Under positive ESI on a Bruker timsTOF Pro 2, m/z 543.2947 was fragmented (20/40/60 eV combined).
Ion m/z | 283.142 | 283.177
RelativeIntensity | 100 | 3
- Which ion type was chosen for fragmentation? [2M+Na]+
- What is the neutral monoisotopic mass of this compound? 260.1525
- Elemental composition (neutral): C15H20N2O2
- What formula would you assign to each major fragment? 283.142 C15H20N2NaO2+
- Degrees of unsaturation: 7
